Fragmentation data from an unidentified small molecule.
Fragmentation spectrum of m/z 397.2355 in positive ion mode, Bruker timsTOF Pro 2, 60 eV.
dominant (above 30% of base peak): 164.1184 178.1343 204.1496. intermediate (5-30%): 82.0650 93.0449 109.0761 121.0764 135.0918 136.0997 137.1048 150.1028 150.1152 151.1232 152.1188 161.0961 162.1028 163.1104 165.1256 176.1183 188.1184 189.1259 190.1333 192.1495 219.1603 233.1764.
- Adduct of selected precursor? [M+H]+
- Neutral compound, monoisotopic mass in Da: 396.2274
- Empirical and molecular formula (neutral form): C21H28N6O2
- What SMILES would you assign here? Cc1cc(N2CCN(CC(=O)Nc3ccccc3C(N)=O)CC2)nc(C(C)C)n1
- Which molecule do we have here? 2-(2-{4-[6-methyl-2-(propan-2-yl)pyrimidin-4-yl]piperazin-1-yl}acetamido)benzamide
